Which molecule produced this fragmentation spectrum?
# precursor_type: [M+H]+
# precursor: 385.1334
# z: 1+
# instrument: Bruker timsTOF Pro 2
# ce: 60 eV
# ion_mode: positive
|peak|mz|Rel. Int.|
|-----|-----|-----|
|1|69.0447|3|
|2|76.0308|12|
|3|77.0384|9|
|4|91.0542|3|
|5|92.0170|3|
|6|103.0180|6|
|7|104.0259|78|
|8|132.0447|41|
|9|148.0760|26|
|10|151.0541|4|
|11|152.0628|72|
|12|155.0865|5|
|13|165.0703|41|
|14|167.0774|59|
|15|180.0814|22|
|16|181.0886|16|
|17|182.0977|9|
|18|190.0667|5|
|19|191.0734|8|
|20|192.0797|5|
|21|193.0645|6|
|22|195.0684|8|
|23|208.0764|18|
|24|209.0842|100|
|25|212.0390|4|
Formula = C19H20N4O3S
Smiles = CN(C)S(=O)(=O)c1ccc(C(=O)Nc2cccc(Cn3ccnc3)c2)cc1
